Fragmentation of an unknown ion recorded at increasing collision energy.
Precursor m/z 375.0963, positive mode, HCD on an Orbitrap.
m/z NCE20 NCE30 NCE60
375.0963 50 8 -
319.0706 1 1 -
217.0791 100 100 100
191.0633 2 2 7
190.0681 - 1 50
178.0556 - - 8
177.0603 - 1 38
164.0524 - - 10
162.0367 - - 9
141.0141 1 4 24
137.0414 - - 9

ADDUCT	[M+H]+
FRAGMENTS	217.0791 C12H13N2S+; 190.0681 C11H12NS+; 141.0141 C7H3F2O+
FORMULA	C19H16F2N2O2S
SMILES	Cc1ccc(C)c2sc(N3CC(OC(=O)c4c(F)cccc4F)C3)nc12
